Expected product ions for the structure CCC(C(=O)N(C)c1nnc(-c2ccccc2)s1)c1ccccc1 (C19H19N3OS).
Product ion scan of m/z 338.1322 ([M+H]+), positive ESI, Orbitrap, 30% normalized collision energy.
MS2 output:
91.0538:6 119.0851:10 192.0588:100 265.1340:4 338.1325:13
